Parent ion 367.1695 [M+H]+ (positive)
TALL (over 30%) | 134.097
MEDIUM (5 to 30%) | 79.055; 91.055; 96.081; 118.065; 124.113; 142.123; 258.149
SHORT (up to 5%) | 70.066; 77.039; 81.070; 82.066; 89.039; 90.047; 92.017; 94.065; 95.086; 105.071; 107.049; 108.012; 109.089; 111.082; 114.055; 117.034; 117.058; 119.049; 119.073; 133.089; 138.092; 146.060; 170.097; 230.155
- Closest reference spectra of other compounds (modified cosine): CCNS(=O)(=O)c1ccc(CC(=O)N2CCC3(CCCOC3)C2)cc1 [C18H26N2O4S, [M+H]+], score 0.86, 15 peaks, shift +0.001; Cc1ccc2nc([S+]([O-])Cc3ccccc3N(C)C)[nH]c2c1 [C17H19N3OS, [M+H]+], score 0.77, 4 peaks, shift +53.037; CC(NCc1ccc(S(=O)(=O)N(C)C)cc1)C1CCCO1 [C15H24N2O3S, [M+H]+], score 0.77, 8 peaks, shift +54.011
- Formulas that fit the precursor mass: C18H24ClFN4O (-0.1 ppm), C11H23F5N6S (-0.8 ppm), C18H26N2O4S (+2.4 ppm), C18H23FN2O5 (+8.5 ppm), C15H28Cl2N4O2 (+9.0 ppm); 75 CHNOPSFCl formulas within 10 ppm
- Composition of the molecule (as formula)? C18H26N2O4S
- Assign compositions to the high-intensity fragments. 258.149 C16H20NO2+; 134.097 C9H12N+; 91.055 C7H7+
- Which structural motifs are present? amide; sulfonamide; benzene ring; pyrrolidine
- SMILES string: C1CCC2(CCN(C(=O)Cc3ccc(S(=O)(=O)N(C)C)cc3)C2)CO1
- Instrument: Bruker timsTOF Pro 2
- Collision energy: 60 eV
- Collision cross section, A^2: 196.7
